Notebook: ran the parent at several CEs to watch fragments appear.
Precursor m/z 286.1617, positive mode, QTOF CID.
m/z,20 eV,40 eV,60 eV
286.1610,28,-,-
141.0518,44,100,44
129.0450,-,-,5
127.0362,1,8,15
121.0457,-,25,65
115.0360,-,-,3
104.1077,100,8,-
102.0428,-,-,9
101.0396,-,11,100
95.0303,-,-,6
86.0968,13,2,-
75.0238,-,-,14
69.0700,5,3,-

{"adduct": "[M+H]+", "fragments": "141.0518 C8H7F2+, 127.0362 C7H5F2+, 104.1077 C5H14NO+, 86.0968 C5H12N+", "formula": "C15H21F2NO2", "smiles": "CC(CC(=O)NC(CO)C(C)C)c1ccc(F)cc1F"}
